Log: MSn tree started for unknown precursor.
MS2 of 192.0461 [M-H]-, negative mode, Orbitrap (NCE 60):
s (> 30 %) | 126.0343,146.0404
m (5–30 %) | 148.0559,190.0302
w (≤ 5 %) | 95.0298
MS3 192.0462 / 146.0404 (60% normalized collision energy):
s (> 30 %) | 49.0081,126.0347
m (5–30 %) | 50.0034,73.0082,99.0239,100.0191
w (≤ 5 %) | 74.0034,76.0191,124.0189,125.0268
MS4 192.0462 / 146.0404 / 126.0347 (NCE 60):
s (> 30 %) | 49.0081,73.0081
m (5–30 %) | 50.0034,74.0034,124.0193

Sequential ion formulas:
C10H7FNO2-, minus CH2O2 gives C9H5FN-, minus FH gives C9H4N-
formula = C10H8FNO2
name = 6-Fluoroindole-3-acetic acid
smiles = O=C(O)Cc1c[nH]c2cc(F)ccc12
